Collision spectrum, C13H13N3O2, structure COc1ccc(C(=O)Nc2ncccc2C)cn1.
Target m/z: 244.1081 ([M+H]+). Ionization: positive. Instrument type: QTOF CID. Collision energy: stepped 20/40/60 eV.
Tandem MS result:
# dominant, 30-100%
136.040 [C7H6NO2+] 226.098 [C13H12N3O+] 244.108 [C13H14N3O2+]
# intermediate, 5-30%
92.050 [C6H6N+] 93.021 [C5H3NO+] 95.013 108.045 [C6H6NO+]
# minor, 0-5%
80.050 [C5H6N+] 81.034 110.061 [C6H8NO+]
